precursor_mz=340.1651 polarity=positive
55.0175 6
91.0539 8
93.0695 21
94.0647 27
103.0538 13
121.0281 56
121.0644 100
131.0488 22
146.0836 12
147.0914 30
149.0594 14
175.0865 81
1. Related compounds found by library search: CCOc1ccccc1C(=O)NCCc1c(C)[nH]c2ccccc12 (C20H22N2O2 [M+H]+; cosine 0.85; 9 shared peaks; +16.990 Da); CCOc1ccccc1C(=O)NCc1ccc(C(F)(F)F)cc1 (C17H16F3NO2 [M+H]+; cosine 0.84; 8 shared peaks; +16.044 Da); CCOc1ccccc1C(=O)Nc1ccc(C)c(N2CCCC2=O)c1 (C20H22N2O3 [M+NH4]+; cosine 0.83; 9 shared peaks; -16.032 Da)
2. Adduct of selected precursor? [M+H]+
3. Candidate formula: C19H21N3O3
4. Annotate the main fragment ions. 175.0865 C10H11N2O+; 149.0594 C9H9O2+; 147.0914 C9H11N2+; 131.0488 C9H7O+; 121.0644 C8H9O+; 121.0281 C7H5O2+; 94.0647 C6H8N+; 93.0695 C7H9+
5. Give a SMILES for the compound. CCOc1ccccc1C(=O)NCCc1nc(-c2ccco2)cn1C
6. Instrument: Orbitrap ID-X
7. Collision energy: NCE 60
